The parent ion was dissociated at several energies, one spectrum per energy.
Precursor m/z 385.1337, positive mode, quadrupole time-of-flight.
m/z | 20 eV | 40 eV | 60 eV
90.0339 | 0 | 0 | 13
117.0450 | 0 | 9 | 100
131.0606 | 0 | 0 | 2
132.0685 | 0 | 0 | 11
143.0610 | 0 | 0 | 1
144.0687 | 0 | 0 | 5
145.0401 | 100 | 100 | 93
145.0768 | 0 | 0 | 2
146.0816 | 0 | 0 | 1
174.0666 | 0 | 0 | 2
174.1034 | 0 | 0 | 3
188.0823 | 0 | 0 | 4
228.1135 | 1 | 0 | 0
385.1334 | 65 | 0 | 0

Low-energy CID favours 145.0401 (C8H5N2O+), whereas high-energy CID favours 117.0450 (C7H5N2+).
Adduct: [M+H]+
Formula: C19H20N4O3S
Smiles: O=C(c1ccc2[nH]cnc2c1)N1CCC(NS(=O)(=O)c2ccccc2)CC1
